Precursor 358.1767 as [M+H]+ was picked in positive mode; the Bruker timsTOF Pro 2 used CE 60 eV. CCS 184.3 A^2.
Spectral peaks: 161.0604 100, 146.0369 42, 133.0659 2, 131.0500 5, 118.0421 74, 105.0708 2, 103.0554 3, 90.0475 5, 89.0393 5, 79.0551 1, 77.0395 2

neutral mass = 357.1689
precursor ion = C19H24N3O4+
fragments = 161.0604 C10H9O2+; 131.0500 C9H7O+; 90.0475 C7H6+; 89.0393 C7H5+
formula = C19H23N3O4
rdbe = 10
groups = alcohol; methoxy; tertiary amine; benzene ring; piperidine; furan
smiles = COc1ccc2oc(CN3CCCC(O)(Cc4nc(C)no4)C3)cc2c1
name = 1-[(5-methoxy-1-benzofuran-2-yl)methyl]-3-[(3-methyl-1,2,4-oxadiazol-5-yl)methyl]piperidin-3-ol
